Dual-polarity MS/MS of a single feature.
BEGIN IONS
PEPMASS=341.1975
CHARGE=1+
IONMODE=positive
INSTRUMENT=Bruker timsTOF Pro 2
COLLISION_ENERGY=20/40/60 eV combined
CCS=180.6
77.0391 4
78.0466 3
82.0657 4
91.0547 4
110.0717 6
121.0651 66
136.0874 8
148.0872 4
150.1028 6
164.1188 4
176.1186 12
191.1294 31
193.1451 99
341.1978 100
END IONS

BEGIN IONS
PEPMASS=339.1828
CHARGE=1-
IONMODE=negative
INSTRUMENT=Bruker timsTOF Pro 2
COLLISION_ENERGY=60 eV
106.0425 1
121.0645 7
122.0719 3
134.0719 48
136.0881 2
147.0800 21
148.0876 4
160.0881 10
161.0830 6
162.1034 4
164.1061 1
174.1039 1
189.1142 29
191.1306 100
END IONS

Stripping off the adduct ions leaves 340.1902 from 341.1975 as [M+H]+; 340.1901 from 339.1828 as [M-H]-.
Anyone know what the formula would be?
C19H24N4O2
Assign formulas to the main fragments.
from the [M+H]+ precursor, 193.1451 C10H17N4+; 191.1294 C10H15N4+; 176.1186 C10H14N3+; 136.0874 C7H10N3+; 121.0651 C8H9O+
Compound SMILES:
COc1ccc(CC(=O)N2CCC(c3n[nH]c(C4CC4)n3)CC2)cc1
